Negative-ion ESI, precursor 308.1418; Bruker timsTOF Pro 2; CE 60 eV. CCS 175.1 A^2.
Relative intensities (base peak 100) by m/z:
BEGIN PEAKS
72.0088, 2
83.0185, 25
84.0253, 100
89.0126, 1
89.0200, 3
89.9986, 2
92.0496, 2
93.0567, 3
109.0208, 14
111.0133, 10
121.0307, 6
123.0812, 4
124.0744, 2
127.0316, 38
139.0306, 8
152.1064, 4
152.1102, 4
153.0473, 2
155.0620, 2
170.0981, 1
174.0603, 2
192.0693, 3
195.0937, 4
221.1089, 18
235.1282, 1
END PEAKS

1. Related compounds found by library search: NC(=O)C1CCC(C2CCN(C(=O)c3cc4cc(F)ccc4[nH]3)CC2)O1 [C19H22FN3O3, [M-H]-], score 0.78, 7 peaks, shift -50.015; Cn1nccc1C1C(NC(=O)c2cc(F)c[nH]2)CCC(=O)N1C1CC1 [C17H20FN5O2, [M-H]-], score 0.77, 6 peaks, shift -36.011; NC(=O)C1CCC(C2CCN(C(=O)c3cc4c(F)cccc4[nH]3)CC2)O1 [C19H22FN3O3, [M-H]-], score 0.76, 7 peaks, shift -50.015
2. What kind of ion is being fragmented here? [M-H]-
3. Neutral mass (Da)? 309.1489
4. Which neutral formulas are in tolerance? C15H20FN3O3 (+0.7 ppm), C10H23N5O4S (+6.5 ppm), C23H19N (-8.6 ppm), C11H16FN9O (+9.4 ppm); 26 CHNOPSFCl formulas within 10 ppm
5. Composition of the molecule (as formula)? C15H20FN3O3
6. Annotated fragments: 127.0316 C5H4FN2O-, 84.0253 C4H3FN-, 83.0185 C4H2FN-
7. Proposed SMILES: NC(=O)C1CCC(C2CCN(C(=O)c3cc(F)c[nH]3)CC2)O1
